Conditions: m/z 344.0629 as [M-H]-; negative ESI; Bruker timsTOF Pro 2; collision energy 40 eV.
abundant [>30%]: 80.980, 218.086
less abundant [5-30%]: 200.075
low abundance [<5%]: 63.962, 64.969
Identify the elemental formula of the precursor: C14H18NO5S2-. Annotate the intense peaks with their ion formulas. 218.086 C9H16NO3S-, 200.075 C9H14NO2S-, 80.980 C4HS-, 64.969 HO2S-, 63.962 O2S-. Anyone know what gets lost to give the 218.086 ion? C5H2O2S. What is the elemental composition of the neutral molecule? C14H19NO5S2. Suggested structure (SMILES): O=C(O)c1csc(S(=O)(=O)NC(C2CC2)C2CCCCO2)c1.
